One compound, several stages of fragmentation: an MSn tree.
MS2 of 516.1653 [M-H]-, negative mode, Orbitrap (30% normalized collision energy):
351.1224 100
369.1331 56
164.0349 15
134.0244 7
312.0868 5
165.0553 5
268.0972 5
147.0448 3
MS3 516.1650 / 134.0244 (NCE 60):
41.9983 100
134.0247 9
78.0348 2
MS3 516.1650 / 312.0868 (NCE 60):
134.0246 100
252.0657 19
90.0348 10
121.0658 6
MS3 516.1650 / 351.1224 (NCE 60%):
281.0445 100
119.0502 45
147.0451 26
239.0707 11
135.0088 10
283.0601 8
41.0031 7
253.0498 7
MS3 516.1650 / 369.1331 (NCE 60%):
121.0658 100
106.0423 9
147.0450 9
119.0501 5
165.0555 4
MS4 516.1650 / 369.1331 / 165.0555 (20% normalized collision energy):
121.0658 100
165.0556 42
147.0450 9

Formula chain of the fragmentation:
C29H26NO8-, minus C22H22O6 gives C7H4NO2-
C29H26NO8-, minus C12H12O3 gives C17H14NO5-
C29H26NO8-, minus C8H7NO3 gives C21H19O5-
C29H26NO8-, minus C8H5NO2 gives C21H21O6-, minus C12H12O3 gives C9H9O3-
- Empirical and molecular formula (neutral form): C29H27NO8
- Assigned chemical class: Benzophenones
- Top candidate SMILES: C(Oc1ccc(C(=O)c2ccc(OC3CCCC3)cc2O)cc1CCC(=O)O)c1ccc2c(=O)[nH]oc2c1
